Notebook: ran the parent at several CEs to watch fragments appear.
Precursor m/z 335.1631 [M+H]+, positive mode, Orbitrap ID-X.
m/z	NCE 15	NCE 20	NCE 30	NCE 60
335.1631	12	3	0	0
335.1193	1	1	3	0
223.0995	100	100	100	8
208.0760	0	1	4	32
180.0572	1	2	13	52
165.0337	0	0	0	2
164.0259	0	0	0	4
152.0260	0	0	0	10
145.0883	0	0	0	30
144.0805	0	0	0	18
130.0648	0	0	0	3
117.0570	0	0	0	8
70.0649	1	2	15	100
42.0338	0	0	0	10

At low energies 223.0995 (C12H16ClN2+) dominates the spectrum; 70.0649 (C4H8N+) does so at high energies.
{"fragments": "223.0995 C12H16ClN2+; 180.0572 C10H11ClN+; 145.0883 C10H11N+; 144.0805 C10H10N+; 70.0649 C4H8N+; 42.0338 C2H4N+", "formula": "C17H23ClN4O", "smiles": "Cc1ccc(Cl)cc1N1CCN(Cc2nc(C(C)C)no2)CC1"}
